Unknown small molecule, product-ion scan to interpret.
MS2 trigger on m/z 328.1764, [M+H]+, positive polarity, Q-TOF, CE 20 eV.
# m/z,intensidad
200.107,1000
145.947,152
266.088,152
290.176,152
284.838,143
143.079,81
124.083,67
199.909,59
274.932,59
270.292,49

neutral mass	327.1695
precursor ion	C17H22N5O2+
fragments	200.107 C13H14NO+
formula	C17H21N5O2
rdbe	10
groups	amide, methoxy, benzene ring, indole
smiles	COCc1n[nH]c(NC(=O)c2cn(CC(C)C)c3ccccc23)n1
